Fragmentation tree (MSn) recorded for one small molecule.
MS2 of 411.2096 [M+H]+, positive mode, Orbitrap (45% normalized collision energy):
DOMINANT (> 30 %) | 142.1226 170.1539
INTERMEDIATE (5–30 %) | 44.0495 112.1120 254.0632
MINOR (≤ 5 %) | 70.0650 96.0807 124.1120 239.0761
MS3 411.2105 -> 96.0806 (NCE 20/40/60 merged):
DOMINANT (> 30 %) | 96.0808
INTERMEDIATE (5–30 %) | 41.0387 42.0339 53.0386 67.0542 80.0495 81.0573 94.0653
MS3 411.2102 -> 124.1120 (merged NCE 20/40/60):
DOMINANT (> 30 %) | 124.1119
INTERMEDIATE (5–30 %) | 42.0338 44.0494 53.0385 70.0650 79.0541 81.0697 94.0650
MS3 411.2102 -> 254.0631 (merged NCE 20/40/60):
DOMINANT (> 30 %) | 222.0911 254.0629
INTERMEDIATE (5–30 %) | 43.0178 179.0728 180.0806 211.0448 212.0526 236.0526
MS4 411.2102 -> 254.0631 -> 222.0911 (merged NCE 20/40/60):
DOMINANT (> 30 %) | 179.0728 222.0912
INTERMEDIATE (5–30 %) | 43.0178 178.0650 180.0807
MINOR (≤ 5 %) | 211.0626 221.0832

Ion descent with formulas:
C24H31N2O2S+ -(C18H21NO2S)-> C6H10N+
C24H31N2O2S+ -(C16H17NO2S)-> C8H14N+
C24H31N2O2S+ -(C9H19NO)-> C15H12NOS+ -(S)-> C15H12NO+
FORMULA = C24H30N2O2S
CLASS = Organoheterocyclic compounds > Benzothiazines > Phenothiazines
NAME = Piperacetazine
SMILES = CC(=O)c1ccc2c(c1)N(CCCN1CCC(CCO)CC1)c1ccccc1S2
